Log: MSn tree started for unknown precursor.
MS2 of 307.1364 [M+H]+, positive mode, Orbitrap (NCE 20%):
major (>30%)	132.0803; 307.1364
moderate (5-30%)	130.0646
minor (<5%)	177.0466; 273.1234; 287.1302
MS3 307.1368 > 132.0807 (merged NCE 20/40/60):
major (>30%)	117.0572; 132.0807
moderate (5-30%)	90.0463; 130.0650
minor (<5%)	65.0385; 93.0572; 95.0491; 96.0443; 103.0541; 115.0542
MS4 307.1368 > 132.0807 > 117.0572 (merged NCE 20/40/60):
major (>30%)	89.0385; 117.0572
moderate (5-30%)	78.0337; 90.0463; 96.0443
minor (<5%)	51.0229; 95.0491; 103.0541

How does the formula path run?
C15H17F2N4O+ -(C6H7F2N3O)-> C9H10N+ -(CH3)-> C8H7N+
FORMULA	C15H16F2N4O
SMILES	C1CC1C(NC(=O)c1cc(C(F)F)n(C)n1)c1cccnc1
